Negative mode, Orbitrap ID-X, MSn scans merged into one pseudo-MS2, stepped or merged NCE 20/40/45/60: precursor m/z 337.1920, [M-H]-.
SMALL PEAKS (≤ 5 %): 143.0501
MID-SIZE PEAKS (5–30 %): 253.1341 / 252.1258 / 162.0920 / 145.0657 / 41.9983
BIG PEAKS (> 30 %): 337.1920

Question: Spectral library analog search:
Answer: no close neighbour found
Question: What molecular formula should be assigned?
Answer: C21H26N2O2
Question: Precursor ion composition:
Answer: C21H25N2O2-
Question: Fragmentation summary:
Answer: 253.1341 C16H17N2O-, 252.1258 C16H16N2O-, 162.0920 C10H12NO-, 145.0657 C10H9O-, 41.9983 CNO-
Question: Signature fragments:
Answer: 41.9983 = cyanate
Question: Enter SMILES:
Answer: Cc1ccccc1CCC(=O)NC(c1cccnc1)C1CCOCC1
